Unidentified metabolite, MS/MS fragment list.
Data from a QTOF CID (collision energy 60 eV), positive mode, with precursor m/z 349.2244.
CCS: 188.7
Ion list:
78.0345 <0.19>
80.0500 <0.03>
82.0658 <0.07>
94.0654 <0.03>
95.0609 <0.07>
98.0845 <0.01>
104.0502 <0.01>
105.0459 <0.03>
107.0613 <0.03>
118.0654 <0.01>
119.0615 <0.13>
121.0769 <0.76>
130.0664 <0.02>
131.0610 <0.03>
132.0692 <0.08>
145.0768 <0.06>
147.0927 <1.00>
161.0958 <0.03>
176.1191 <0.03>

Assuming [M+H]+, what neutral mass results? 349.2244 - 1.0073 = 348.2171 Da.
Of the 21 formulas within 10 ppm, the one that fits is C18H28N4O3 (+2.8 ppm, RDBE 7).
Identify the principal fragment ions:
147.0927 C9H11N2+, loss of C9H18N2O3
132.0692 C8H8N2+, loss of C10H21N2O3
121.0769 C7H9N2+, loss of C11H20N2O3
119.0615 C7H7N2+, loss of C11H22N2O3
95.0609 C5H7N2+, loss of C13H22N2O3
82.0658 C5H8N+, loss of C13H21N3O3
78.0345 C5H4N+, loss of C13H25N3O3
Fragmentation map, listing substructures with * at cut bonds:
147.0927 *CCN(CC*)c1ccccn1
78.0345 *c1ccccn1
Match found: C18H28N4O3 / COC1CC(CO)N(C(=O)CCN2CCN(c3ccccn3)CC2)C1
